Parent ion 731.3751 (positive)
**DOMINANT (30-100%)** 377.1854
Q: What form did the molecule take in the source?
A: [2M+Na]+
Q: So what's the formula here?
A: C21H26N2O3
Q: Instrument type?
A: Bruker timsTOF Pro 2
Q: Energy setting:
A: 20 eV
Q: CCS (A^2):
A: 266.7
